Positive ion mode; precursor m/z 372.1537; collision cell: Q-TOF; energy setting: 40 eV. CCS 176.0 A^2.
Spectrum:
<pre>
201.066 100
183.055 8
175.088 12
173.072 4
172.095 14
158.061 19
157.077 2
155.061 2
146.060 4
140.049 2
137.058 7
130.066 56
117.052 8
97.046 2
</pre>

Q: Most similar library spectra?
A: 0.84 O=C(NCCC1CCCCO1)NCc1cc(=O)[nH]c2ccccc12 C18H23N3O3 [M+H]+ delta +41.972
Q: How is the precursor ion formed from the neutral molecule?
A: [M+H]+
Q: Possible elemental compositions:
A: C9H22ClF4N7O2 (+1.2 ppm), C17H20F3N3O3 (+2.0 ppm), C20H17N7O (-8.2 ppm); 83 CHNOPSFCl formulas within 10 ppm
Q: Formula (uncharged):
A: C17H20F3N3O3
Q: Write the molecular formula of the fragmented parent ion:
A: C17H21F3N3O3+
Q: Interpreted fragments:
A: 201.066 C11H9N2O2+; 175.088 C7H12FN2O2+; 172.095 C6H13F3NO+; 158.061 C7H9FNO2+; 130.066 C6H9FNO+
Q: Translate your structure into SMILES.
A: CC(C)C(NC(=O)NCc1cc(=O)[nH]c2ccccc12)C(O)C(F)(F)F
